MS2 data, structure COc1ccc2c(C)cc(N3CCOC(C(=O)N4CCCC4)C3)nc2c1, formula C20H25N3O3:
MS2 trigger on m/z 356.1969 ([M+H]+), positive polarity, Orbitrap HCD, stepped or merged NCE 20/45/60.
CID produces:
{"masses": [68.0494, 96.0807, 172.0758, 172.0996, 190.0863, 200.0945, 201.1022, 213.1024, 215.0808, 215.1179, 229.0973, 229.1335, 243.1238, 257.1282, 285.1235, 356.1964],
 "heights": [3, 7, 5, 9, 8, 10, 31, 5, 2, 61, 9, 4, 7, 68, 8, 100],
 "ion": ["C4H6N+", "C6H10N+", "C11H10NO+", "C11H12N2+", "", "C12H12N2O+", "C12H13N2O+", "C13H13N2O+", "C12H11N2O2+", "C13H15N2O+", "C13H13N2O2+", "C14H17N2O+", "", "C15H17N2O2+", "C16H17N2O3+", "C20H26N3O3+"]}
